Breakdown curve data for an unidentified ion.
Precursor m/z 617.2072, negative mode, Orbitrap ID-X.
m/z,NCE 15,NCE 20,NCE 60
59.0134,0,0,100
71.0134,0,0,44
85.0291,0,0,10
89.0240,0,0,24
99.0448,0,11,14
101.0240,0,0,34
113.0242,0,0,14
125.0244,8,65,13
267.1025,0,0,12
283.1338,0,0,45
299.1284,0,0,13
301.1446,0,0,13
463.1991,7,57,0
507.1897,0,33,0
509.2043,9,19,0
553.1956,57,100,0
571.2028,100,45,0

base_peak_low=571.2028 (C26H35O14-); base_peak_high=59.0134 (C2H3O2-)
1. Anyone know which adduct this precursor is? [M+HCOO]-
2. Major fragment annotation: 571.2028 C26H35O14-, 553.1956 C26H33O13-, 509.2043 C25H33O11-, 507.1897 C25H31O11-, 463.1991 C24H31O9-, 301.1446 C18H21O4-, 299.1284 C18H19O4-, 283.1338 C18H19O3-
3. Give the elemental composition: C26H36O14
4. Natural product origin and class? Terpenoids / Triterpenoids / Quassinoids
5. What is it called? Eurycomanol 2-O-
6. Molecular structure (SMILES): C12(C)C(CC3OC(=O)C(O)C4(O)C(=C)C(O)C5(O)OCC34C51)C(C)=CC(OC1OC(CO)C(O)C(O)C1O)C2O
7. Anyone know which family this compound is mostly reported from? Simaroubaceae
